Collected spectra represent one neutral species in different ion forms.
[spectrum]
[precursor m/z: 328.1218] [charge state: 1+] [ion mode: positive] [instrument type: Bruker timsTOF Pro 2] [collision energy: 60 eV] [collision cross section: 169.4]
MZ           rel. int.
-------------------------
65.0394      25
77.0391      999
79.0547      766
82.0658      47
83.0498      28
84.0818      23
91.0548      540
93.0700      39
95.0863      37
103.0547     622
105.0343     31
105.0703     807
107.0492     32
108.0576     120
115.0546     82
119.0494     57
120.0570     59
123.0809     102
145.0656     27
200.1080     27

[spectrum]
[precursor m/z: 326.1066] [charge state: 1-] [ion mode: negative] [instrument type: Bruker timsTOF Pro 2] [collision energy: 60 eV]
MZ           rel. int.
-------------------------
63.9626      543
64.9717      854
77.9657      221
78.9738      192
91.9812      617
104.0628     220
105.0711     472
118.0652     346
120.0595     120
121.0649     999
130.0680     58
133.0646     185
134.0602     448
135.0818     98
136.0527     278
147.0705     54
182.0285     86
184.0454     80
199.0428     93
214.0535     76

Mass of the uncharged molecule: 327.1145 from 328.1218 as [M+H]+, 327.1139 from 326.1066 as [M-H]-.
Formula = C15H21NO5S
Fragments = from the [M-H]- precursor, 121.0649 C8H9O-, 105.0711 C8H9-, 91.9812 CH2NO2S-, 64.9717 HO2S-, 63.9626 O2S-
Smiles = COc1cc(C)cc(C)c1S(=O)(=O)N1CC(C)C(C(=O)O)C1
